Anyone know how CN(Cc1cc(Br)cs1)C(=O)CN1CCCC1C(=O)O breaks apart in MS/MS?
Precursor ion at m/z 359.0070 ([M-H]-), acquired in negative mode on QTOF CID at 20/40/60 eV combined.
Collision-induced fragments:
abundant (above 30% of base peak)	126.0569 [C6H8NO2-],154.0507 [C7H8NO3-],359.0071 [C13H16BrN2O3S-]
less abundant (5-30%)	78.9181 [Br-],110.0612 [C6H8NO-],160.9055 [C4H2BrS-]
low abundance (below 5%)	110.0426
Collision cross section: 184.7
